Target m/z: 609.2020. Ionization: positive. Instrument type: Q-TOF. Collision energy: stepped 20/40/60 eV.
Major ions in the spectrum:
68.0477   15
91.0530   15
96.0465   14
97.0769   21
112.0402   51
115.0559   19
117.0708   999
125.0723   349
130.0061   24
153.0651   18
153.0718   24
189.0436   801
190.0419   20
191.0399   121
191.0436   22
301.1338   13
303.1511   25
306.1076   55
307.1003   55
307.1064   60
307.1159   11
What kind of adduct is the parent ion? [2M+H]+
Empirical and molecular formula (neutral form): C16H17ClN2O2
In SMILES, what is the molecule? Cc1noc(Cl)c1CC(=O)N(C)C1CCc2ccccc21
